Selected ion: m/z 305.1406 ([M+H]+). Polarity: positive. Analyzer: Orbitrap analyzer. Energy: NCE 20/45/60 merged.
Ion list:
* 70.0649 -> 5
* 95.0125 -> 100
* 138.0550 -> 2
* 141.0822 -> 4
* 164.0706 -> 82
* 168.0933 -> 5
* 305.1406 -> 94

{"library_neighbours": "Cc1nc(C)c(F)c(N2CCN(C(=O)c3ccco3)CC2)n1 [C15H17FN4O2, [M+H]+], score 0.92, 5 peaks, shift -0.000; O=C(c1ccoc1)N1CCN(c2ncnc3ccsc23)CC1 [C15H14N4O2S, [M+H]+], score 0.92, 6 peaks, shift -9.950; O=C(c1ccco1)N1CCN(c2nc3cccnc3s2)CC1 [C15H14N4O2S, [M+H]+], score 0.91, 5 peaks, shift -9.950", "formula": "C15H17FN4O2", "fragments": "168.0933 C8H11FN3+, 164.0706 C9H10NO2+, 95.0125 C5H3O2+, 70.0649 C4H8N+", "rdbe": "9", "smiles": "CCc1ncnc(N2CCN(C(=O)c3ccco3)CC2)c1F"}
